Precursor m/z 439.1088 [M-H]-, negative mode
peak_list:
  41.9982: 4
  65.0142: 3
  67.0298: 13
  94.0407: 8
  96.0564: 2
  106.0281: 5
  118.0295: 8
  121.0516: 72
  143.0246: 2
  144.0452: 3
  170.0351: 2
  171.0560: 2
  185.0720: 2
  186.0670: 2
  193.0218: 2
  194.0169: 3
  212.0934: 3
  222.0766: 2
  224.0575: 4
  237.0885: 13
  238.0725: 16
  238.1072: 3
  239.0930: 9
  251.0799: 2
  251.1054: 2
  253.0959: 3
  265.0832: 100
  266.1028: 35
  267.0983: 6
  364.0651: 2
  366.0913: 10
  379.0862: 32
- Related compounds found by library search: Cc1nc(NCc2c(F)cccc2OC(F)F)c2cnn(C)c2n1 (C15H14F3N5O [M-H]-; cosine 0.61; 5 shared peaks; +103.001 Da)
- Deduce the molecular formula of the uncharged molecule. C21H18ClFN6O2
- Predicted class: Diazines / Pyrimidines and pyrimidine derivatives
- Which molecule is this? Ravoxertinib
- Output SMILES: n1c(-c2ccn(C(CO)c3ccc(Cl)c(F)c3)c(=O)c2)ccnc1Nc1ccnn1C
- Instrument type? Orbitrap ID-X
- Collision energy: NCE 60
